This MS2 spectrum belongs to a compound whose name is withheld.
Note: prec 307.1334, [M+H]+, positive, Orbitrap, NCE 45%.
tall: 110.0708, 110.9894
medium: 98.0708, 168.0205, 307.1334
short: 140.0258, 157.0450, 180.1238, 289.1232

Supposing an [M+H]+ ion, M works out to 307.1334 - 1.0073 = 306.1261 Da.
Mass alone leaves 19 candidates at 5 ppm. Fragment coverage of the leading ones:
C13H18N6OS -0.5 ppm, 98%
C10H19FN6O2S -4.2 ppm, 90%
C15H19ClN4O +4.5 ppm, 49%
Consensus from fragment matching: C13H18N6OS (-0.5 ppm error, RDBE 8).
Identify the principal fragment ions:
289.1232 C13H17N6S+, loss of water (H2O)
180.1238 C8H14N5+, loss of C5H5NOS
110.9894 C5H3OS+, loss of C8H16N6
Verdict: CN(C)c1nc(CNC(=O)c2ccsc2)nc(N(C)C)n1 (formula C13H18N6OS).
